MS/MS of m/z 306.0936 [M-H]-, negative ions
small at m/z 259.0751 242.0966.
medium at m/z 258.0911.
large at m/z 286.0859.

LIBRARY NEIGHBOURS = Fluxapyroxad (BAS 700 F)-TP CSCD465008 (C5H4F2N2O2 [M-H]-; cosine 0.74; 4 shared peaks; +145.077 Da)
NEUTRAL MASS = 307.1009
CANDIDATE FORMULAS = C19H14FNO2 (+0.1 ppm), C9H20F3N3OS2 (+2.9 ppm), C14H17F4NS (-3.0 ppm), C13H20Cl2FN3 (-3.1 ppm), C9H20F2NO6P (+4.1 ppm); 22 CHNOPSFCl formulas within 5 ppm
FORMULA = C19H14FNO2
SMILES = N#CCc1ccccc1C#Cc1ccc(CCC(=O)O)c(F)c1
INSTRUMENT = Orbitrap ID-X
COLLISION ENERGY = NCE 15
